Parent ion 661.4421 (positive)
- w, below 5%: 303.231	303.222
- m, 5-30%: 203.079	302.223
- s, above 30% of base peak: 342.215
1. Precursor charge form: [2M+Na]+
2. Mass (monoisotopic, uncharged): 319.2260
3. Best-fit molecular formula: C18H29N3O2
4. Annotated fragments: 342.215 C18H29N3NaO2+, 302.223 C18H28N3O+, 203.079 C9H12N2NaO2+
5. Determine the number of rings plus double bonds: 6
6. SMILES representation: Cn1nc(C(=O)N(CCO)CC2CCCCC2)c2c1CCCC2
7. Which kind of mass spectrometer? Bruker timsTOF Pro 2
8. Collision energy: 60 eV
9. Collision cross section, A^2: 264.6
